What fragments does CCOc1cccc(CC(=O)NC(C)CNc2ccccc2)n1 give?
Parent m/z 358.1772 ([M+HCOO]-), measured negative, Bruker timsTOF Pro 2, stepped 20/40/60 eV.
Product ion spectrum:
[107.038, 27] [C6H5NO-]
[108.044, 93] [C6H6NO-]
[136.077, 63] [C8H10NO-]
[215.081, 3]
[312.171, 100] [C18H22N3O2-]
[315.053, 3]
